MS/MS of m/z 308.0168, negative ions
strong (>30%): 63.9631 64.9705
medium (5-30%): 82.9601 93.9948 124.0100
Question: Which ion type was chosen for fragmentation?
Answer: [M-H]-
Question: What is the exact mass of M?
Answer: 309.0238
Question: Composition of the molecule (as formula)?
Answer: C11H13ClFNO4S
Question: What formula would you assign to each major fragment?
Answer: 64.9705 HO2S-; 63.9631 O2S-
Question: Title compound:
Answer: 3-chloro-5-[(2-fluoroethyl)(methyl)sulfamoyl]-2-methylbenzoic acid
Question: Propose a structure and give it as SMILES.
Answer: Cc1c(Cl)cc(S(=O)(=O)N(C)CCF)cc1C(=O)O
Question: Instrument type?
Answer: Bruker timsTOF Pro 2
Question: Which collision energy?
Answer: 60 eV
Question: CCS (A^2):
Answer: 165.6
